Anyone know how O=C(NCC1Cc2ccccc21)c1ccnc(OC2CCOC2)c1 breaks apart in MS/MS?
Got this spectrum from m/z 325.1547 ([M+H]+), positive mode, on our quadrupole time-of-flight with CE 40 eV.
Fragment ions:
94.030 <0.41> C5H4NO+, 95.037 <0.26> C5H5NO+, 115.055 <0.09> C9H7+, 117.071 <0.22> C9H9+, 122.025 <1.00> C6H4NO2+, 133.089 <0.09> C9H11N+, 141.071 <0.12>, 153.071 <0.09>, 169.066 <0.10>, 170.097 <0.13>, 182.097 <0.09>, 192.082 <0.08>, 200.108 <0.10>, 210.092 <0.22>, 227.119 <0.23> C14H15N2O+, 255.114 <0.07> C15H15N2O2+
CCS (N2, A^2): 181.4
